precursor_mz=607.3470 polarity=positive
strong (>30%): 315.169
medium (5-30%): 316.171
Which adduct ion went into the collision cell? [2M+Na]+. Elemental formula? C16H24N2O3. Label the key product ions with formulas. 315.169 C16H24N2NaO3+. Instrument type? Bruker timsTOF Pro 2. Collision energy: 60 eV. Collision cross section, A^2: 244.8.
